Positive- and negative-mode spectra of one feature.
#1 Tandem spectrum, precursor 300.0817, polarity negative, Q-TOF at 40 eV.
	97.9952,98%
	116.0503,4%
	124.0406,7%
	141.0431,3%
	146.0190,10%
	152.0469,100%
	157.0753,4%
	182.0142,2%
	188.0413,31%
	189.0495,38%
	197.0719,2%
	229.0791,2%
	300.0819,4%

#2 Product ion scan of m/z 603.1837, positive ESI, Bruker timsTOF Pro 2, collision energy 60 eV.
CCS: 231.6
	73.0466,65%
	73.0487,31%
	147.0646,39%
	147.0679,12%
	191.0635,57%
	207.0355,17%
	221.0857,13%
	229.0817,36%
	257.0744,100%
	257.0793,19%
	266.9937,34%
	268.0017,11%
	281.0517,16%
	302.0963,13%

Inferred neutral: 301.0890 from 300.0817 as [M-H]-; 301.0882 from 603.1837 as [2M+H]+
Q: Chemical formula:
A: C15H15N3O2S
Q: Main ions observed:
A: from the [2M+H]+ precursor, 257.0744 C14H13N2OS+, 191.0635 C10H11N2S+
Q: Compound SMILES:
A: O=C1CCC(C(=O)Nc2nc(Cc3ccccc3)cs2)N1
